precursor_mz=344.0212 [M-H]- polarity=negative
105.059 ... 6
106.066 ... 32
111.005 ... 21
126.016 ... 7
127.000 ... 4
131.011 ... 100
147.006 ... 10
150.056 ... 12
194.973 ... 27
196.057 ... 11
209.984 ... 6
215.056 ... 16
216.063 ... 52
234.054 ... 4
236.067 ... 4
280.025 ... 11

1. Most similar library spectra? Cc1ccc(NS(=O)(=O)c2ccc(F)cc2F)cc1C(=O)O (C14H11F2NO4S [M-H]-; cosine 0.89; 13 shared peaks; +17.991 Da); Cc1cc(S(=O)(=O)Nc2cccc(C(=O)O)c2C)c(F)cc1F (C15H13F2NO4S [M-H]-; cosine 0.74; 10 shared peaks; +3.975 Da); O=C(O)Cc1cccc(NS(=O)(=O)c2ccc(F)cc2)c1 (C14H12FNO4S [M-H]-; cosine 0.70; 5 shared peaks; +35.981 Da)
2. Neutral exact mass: 345.0283
3. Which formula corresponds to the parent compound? C14H10F3NO4S
4. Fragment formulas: 194.973 C6H2F3O2S-, 131.011 C6H2F3-, 106.066 C7H8N-
5. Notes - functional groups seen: carboxylic acid, aniline nitrogen, sulfonamide, benzene ring, aryl fluoride
6. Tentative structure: c1(C(=O)O)cc(NS(=O)(=O)c2cc(F)c(F)cc2F)ccc1C
7. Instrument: Bruker timsTOF Pro 2
8. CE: 40 eV
9. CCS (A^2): 168.2
